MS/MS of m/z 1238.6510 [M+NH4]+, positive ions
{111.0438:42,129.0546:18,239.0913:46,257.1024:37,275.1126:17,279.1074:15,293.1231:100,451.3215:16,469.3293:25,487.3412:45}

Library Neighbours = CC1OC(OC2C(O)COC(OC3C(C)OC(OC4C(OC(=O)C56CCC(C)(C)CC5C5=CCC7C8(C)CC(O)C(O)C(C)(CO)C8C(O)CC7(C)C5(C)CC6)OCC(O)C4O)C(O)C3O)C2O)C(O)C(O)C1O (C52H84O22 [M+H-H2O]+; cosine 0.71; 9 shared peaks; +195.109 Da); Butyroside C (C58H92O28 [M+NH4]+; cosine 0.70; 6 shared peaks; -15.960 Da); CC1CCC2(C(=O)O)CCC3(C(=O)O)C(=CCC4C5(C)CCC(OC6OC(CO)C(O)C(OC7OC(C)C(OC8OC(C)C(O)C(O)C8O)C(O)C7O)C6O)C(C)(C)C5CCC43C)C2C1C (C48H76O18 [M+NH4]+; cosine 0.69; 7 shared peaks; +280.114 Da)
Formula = C59H96O26
Fragments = 293.1231 C12H21O8+; 239.0913 C12H15O5+; 111.0438 C6H7O2+
Class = Lipids and lipid-like molecules > Prenol lipids > Terpene glycosides
Np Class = Terpenoids; Triterpenoids; Oleanane triterpenoids
Groups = ester; alcohol; glycoside
Smiles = CC1OC(OC2C(O)COC(OC3C(C)OC(OC4C(OC(=O)C56CCC(C)(C)CC5C5=CCC7C8(C)CC(O)C(OC9OC(C)C(O)C(O)C9O)C(C)(CO)C8CCC7(C)C5(C)CC6O)OC(C)C(O)C4O)C(O)C3O)C2O)C(O)C(O)C1O
Reported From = Bellis perennis, Aster bellidiastrum
Instrument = Orbitrap ID-X
Collision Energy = NCE 20
